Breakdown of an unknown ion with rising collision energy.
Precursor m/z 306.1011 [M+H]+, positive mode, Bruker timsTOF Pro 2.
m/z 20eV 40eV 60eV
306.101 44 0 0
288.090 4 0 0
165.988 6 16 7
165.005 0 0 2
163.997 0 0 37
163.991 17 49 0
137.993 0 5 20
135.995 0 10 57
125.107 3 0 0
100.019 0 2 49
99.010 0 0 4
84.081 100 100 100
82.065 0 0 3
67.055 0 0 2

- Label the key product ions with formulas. 163.991 C8H3ClNO+; 135.995 C7H3ClN+; 100.019 C7H2N+; 84.081 C5H10N+
- Which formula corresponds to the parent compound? C15H16ClN3O2
- Which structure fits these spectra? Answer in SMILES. CN(C(=O)c1cc(C#N)ccc1Cl)C1CCCCNC1=O
